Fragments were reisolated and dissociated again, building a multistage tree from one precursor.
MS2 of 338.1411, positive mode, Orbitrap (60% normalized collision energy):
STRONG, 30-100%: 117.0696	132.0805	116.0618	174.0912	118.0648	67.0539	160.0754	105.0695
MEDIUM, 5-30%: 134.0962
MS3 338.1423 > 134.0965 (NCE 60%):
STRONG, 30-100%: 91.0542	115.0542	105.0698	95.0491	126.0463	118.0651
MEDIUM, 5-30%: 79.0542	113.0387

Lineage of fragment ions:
C17H24NO4S+ -(C8H12O4S)-> C9H12N+
Q: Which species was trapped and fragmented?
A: [M+H]+
Q: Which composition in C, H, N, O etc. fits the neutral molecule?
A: C17H23NO4S
Q: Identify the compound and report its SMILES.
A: CC(C(=O)N1CCc2ccccc2C1)S(=O)(=O)C1CCOCC1
